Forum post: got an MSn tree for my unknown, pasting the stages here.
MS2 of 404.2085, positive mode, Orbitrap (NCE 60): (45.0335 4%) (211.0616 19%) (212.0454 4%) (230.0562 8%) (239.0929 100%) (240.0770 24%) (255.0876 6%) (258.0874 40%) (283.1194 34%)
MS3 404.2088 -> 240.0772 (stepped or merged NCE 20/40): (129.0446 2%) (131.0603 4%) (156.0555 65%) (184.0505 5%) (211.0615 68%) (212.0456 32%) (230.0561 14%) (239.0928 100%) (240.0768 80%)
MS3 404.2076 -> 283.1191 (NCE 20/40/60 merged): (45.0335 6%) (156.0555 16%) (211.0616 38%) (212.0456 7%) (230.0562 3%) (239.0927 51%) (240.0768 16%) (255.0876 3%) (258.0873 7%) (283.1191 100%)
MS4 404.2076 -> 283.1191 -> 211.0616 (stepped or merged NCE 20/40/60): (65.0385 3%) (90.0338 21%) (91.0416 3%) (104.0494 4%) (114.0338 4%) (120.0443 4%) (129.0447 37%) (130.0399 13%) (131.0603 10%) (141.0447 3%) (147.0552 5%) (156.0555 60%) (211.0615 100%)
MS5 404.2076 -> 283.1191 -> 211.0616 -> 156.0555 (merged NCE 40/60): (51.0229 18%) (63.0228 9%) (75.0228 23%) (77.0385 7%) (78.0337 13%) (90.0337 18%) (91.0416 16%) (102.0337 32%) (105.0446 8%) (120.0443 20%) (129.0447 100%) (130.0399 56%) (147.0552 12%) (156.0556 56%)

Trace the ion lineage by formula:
C23H26N5O2+ -(C10H16N2)-> C13H10N3O2+
C23H26N5O2+ -(C8H11N)-> C15H15N4O2+ -(C4H8O)-> C11H7N4O+ -(C2HNO)-> C9H6N3+
ADDUCT: [M+H]+
FORMULA: C23H25N5O2
SMILES: CCN(CCNC(=O)c1cc2c(=O)n(CC)c3ccccc3n2n1)c1ccccc1
NAME: 5-ETHYL-N-{2-[ETHYL(PHENYL)AMINO]ETHYL}-4-OXO-4H,5H-PYRAZOLO[1,5-A]QUINOXALINE-2-CARBOXAMIDE
